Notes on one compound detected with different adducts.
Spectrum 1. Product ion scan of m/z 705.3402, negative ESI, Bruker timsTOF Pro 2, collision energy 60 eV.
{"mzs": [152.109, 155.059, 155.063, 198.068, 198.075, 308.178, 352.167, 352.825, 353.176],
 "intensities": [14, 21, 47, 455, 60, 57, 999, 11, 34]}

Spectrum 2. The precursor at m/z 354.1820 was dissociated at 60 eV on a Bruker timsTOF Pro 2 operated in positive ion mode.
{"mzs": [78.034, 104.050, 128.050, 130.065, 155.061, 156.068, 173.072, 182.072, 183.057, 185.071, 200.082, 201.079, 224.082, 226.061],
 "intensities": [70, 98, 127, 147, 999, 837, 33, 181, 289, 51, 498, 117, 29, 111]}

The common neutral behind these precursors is 353.1737 from 705.3402 as [2M-H]-, 353.1747 from 354.1820 as [M+H]+.
Formula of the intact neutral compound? C20H23N3O3. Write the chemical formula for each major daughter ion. from the [M+H]+ precursor, 200.082 C11H10N3O+; 183.057 C11H7N2O+; 182.072 C11H8N3+; 156.068 C10H8N2+; 155.061 C10H7N2+. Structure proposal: C(=O)(NC1CCCCCCC1C(=O)O)c1ccc(-c2ccccn2)nc1.
